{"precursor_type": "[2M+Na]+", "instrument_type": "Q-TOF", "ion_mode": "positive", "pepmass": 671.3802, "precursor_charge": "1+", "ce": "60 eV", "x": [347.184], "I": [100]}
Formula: C19H24N4O
Smiles: n1(C(CC)CC)ncc(C(=O)NC(CC#N)c2ccccc2)c1C
